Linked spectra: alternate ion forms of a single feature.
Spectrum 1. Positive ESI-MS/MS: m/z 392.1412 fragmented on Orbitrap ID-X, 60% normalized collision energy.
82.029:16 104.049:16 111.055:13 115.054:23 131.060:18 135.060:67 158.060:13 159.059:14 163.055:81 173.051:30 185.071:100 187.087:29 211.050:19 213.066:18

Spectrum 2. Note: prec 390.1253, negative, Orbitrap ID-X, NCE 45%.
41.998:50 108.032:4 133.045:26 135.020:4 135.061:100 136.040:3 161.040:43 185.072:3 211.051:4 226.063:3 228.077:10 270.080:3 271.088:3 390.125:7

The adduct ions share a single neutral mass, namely 391.1339 from 392.1412 as [M+H]+; 391.1326 from 390.1253 as [M-H]-.
formula: C22H18FN3O3
fragments: from the [M-H]- precursor, 228.077 C12H10N3O2-, 135.061 C9H8F-, 135.020 C6H3N2O2-, 133.045 C9H6F-, 41.998 CNO-
smiles: NC(=O)c1cccc(Oc2ccc(NC(=O)C3CC3c3ccc(F)cc3)cn2)c1
